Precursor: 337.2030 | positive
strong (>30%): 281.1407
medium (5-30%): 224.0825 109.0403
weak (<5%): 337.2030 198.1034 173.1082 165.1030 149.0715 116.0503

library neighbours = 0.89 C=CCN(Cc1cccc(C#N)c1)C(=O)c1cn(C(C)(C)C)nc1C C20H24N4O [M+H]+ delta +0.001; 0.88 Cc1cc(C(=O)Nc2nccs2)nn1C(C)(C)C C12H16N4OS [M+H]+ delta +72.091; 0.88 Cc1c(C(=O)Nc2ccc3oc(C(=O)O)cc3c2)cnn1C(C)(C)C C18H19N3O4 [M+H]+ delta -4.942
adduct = [M+H]+
neutral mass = 336.1950
formula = C20H24N4O
fragments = 281.1407 C16H17N4O+; 224.0825 C13H10N3O+; 109.0403 C5H5N2O+
rdbe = 11
smiles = C=CCN(Cc1cccc(C#N)c1)C(=O)c1cc(C)n(C(C)(C)C)n1
instrument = Bruker timsTOF Pro 2
collision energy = 20 eV
ccs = 189.1
